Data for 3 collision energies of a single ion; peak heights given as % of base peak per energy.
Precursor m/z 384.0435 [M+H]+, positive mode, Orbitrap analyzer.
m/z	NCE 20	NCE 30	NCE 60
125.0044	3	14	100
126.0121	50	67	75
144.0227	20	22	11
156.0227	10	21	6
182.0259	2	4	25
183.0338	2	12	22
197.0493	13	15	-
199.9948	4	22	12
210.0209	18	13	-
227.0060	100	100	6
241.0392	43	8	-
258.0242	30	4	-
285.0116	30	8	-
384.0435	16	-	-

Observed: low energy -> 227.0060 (C7H7N4OS2+) base peak; high energy -> 125.0044 (C4H3N3S+) base peak.
Question: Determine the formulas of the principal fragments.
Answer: 285.0116 C9H9N4O3S2+; 241.0392 C8H9N4O3S+; 227.0060 C7H7N4OS2+; 197.0493 C7H9N4OS+; 183.0338 C6H7N4OS+; 156.0227 C5H6N3OS+; 144.0227 C4H6N3OS+; 126.0121 C4H4N3S+
Question: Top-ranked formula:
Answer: C13H13N5O5S2
Question: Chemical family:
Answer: Beta lactams
Question: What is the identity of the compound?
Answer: ceftizoxime
Question: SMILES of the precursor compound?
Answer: CON=C(C(=O)NC1C(=O)N2C(C(=O)O)=CCSC12)c1csc(N)n1
